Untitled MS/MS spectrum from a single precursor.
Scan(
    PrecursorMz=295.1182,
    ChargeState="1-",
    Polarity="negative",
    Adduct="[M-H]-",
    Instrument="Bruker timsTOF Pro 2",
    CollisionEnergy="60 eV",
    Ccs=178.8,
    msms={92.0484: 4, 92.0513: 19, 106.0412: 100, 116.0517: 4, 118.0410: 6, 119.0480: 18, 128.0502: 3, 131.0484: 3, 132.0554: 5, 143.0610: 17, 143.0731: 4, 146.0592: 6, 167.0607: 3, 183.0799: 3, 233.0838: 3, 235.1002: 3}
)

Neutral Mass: 296.1273
Precursor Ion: C16H15N4O2-
Fragments: 143.0610 C9H7N2-; 92.0513 C6H6N-
Formula: C16H16N4O2
Rdbe: 11
Groups: carboxylic acid, benzene ring, pyrazole
Smiles: CCn1ncc(-c2nn(-c3ccccc3)cc2C(=O)O)c1C
